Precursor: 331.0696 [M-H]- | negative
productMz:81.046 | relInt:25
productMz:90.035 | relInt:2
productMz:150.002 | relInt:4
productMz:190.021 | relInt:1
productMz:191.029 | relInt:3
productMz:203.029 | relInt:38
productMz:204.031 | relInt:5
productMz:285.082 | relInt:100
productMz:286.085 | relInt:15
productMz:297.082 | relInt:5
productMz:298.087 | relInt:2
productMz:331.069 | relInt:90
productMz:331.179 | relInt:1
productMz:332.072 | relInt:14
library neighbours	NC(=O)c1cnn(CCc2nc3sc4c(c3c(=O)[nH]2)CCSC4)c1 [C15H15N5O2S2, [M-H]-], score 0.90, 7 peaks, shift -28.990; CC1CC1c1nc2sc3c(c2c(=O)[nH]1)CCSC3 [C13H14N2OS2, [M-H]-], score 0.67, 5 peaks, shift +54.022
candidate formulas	C15H16N4OS2 (+1.0 ppm), C14H18ClFN2O2S (+2.2 ppm), C13H13N6O3P (-5.4 ppm), C10H16F3N2O5P (+6.0 ppm), C11H22ClFN2O2S2 (-8.0 ppm); 90 CHNOPSFCl formulas within 10 ppm
formula	C15H16N4OS2
fragments	285.082 C14H13N4OS-; 203.029 C10H7N2OS-; 81.046 C4H5N2-
smiles	Cc1cnn(CCc2nc3sc4c(c3c(=O)[nH]2)CCSC4)c1
instrument	Bruker timsTOF Pro 2
collision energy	stepped 20/40/60 eV
ccs	180.3
